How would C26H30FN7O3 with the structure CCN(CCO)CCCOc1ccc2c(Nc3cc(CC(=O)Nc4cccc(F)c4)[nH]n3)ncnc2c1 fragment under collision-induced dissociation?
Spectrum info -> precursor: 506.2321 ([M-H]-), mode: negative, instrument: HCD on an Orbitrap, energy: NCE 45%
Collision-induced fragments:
peaks = [(239.081, 100), (369.203, 91), (240.088, 27), (238.073, 18), (506.231, 11), (395.182, 9), (335.095, 7), (198.054, 4), (394.108, 4), (376.108, 3), (212.082, 3), (271.070, 3), (160.051, 2)]
